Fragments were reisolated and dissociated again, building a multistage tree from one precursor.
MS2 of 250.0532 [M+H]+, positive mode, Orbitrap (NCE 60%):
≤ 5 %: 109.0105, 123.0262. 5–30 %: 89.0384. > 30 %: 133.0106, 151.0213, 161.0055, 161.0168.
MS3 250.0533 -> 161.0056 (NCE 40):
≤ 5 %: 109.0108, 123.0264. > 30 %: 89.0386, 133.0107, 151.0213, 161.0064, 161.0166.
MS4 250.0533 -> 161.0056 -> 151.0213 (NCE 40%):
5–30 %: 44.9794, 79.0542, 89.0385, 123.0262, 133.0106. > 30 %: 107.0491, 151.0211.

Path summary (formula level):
C12H12NO3S+ -(C3H7NO2)-> C9H5OS+
formula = C12H11NO3S
smiles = CC(NC(=O)c1ccc2sccc2c1)C(=O)O
